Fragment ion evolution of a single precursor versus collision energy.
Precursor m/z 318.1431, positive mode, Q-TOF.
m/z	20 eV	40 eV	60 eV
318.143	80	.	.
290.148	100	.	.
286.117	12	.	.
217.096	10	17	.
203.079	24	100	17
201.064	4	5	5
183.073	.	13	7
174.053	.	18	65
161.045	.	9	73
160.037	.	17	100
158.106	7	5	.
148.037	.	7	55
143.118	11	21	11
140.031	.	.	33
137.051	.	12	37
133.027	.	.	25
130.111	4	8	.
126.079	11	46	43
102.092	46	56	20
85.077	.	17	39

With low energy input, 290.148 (C13H19F3N3O+) is the prominent product ion; with high energy input, 160.037 (C7H5F3N+) is.
{"adduct": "[M+H]+", "fragments": "290.148 C13H19F3N3O+; 286.117 C13H15F3N3O+; 217.096 C10H12F3N2+; 203.079 C9H10F3N2+; 183.073 C9H9F2N2+; 174.053 C8H7F3N+; 161.045 C7H6F3N+; 160.037 C7H5F3N+", "formula": "C14H18F3N3O2", "smiles": "COCCN1CCN(Cc2ncccc2C(F)(F)F)CC1=O"}
